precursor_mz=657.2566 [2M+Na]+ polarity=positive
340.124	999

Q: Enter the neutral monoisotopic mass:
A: 317.1340
Q: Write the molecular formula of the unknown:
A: C17H17F2N3O
Q: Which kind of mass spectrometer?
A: Bruker timsTOF Pro 2
Q: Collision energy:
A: stepped 20/40/60 eV
Q: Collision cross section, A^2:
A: 248.8
